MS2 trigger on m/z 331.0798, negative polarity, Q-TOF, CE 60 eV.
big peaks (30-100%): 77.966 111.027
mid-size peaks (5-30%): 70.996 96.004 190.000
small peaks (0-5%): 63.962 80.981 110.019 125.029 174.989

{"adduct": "[M-H]-", "formula": "C13H20N2O4S2", "rdbe": "5", "smiles": "Cc1cc(S(=O)(=O)NC2CCN(CC(=O)O)CC2)sc1C"}
